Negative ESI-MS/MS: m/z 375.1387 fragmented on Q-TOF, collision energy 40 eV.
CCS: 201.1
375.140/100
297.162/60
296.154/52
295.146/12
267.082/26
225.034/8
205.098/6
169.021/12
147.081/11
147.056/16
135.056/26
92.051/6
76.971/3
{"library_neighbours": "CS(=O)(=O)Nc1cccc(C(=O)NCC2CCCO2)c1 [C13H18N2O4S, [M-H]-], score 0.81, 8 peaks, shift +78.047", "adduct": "[M-H]-", "formula": "C19H24N2O4S", "fragments": "297.162 C18H21N2O2-; 296.154 C18H20N2O2-; 135.056 C7H7N2O-", "smiles": "CC(CO)(CNC(=O)c1ccc(NS(C)(=O)=O)cc1)Cc1ccccc1"}
